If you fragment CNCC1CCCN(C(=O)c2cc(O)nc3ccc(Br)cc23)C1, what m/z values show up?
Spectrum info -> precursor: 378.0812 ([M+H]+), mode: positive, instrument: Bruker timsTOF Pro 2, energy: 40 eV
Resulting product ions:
193.9605 = 38; 213.0667 = 7; 214.0735 = 4; 221.9554 = 41; 235.9709 = 7; 249.9503 = 100; 267.1136 = 7; 278.9773 = 5; 290.9771 = 45; 292.9927 = 5; 347.0400 = 11; 378.0833 = 6
